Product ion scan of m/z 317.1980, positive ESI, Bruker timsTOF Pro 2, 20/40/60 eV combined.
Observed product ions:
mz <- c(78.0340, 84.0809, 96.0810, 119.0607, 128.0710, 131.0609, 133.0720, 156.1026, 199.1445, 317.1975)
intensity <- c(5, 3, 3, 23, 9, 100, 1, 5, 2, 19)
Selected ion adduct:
[M+H]+
Elemental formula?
C17H24N4O2
What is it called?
ethyl N-[1-({imidazo[1,2-a]pyridin-3-yl}methyl)piperidin-4-yl]-N-methylcarbamate
Predicted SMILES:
CCOC(=O)N(C)C1CCN(Cc2cnc3ccccn23)CC1
